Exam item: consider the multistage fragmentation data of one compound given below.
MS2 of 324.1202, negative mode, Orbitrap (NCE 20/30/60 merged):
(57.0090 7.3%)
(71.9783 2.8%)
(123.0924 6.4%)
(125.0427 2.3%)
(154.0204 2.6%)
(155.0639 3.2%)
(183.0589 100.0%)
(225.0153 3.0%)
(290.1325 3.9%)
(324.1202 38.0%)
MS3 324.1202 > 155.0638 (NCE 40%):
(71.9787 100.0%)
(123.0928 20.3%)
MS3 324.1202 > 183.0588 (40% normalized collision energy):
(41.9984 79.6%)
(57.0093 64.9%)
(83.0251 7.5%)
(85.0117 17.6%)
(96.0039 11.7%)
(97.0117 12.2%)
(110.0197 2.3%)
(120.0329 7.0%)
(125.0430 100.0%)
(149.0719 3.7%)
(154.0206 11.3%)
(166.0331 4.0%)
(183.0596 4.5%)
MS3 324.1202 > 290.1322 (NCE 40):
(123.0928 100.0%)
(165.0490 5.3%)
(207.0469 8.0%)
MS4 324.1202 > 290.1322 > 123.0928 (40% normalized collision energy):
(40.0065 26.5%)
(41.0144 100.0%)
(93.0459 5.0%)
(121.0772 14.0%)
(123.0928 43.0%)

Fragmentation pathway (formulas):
C15H22N3OS2- -(C8H11NOS)-> C7H11N2S-
C15H22N3OS2- -(C7H11NS)-> C8H11N2OS-
C15H22N3OS2- -(H2S)-> C15H20N3OS-
{"adduct": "[M-H]-", "formula": "C15H23N3OS2", "name": "N-cyclohexyl-2-[(4-ethyl-5-methyl-3-thienyl)carbonyl]hydrazinecarbothioamide", "smiles": "CCc1c(C(=O)NNC(=S)NC2CCCCC2)csc1C"}
